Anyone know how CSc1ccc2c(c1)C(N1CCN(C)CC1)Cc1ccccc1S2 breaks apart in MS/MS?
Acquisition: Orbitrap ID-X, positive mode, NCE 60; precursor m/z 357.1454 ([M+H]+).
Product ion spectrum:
peakList = {165.0698: 6, 178.0777: 5, 198.0496: (17, "C13H10S+"), 209.0418: (20, "C14H9S+"), 210.0496: (100, "C14H10S+"), 224.0653: (13, "C15H12S+"), 242.0217: (34, "C14H10S2+"), 257.0449: (34, "C15H13S2+")}
